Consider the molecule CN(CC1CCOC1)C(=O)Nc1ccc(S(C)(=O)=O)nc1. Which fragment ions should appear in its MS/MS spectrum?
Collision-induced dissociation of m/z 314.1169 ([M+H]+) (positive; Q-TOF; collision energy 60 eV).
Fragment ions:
76.019:6(C5H2N+) 80.038:27(C4H4N2+) 91.029:28(C5H3N2+) 108.032:75(C5H4N2O+) 119.024:100(C6H3N2O+)
136.027:36 137.035:22 199.018:7(C7H7N2O3S+)
